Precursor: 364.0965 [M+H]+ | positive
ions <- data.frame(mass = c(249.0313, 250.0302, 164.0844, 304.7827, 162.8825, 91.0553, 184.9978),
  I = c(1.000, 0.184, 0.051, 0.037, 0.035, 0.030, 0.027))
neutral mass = 363.0889
candidate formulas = C16H17N3O5S (+0.9 ppm), C13H16ClF2N5O3 (-4.8 ppm), C10H15F2N9S2 (+8.9 ppm), C10H15FN7O5P (+9.9 ppm); 109 CHNOPSFCl formulas within 10 ppm
formula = C16H17N3O5S
smiles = CS(=O)(=O)c1ccccc1-n1cc(C(=O)N2CCCC2C(=O)O)cn1
instrument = Bruker timsTOF Pro 2
collision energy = 40 eV
ccs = 199.3
